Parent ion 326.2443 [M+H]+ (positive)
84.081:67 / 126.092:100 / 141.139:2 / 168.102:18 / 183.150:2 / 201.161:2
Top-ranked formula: C17H31N3O3
Which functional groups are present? amide; alcohol; tertiary amine; piperidine; piperazine
Report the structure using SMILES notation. CC(=O)N1CCCCC1CC(=O)N1CCN(CC(C)(C)O)CC1
Which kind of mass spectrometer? Bruker timsTOF Pro 2
Which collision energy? 40 eV
CCS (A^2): 173.3
